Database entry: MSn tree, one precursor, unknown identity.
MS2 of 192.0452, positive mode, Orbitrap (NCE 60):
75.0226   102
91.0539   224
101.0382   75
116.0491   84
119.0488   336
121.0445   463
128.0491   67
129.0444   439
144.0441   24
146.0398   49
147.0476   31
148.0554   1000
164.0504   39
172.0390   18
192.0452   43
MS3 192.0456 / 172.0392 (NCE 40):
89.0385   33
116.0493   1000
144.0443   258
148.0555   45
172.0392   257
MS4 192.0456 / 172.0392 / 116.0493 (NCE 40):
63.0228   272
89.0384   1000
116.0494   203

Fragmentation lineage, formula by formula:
C10H7FNO2+, minus FH gives C10H6NO2+, minus C2O2 gives C8H6N+
{"adduct": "[M+H]+", "formula": "C10H6FNO2", "smiles": "O=C(O)c1c(F)ccc2ccncc12"}
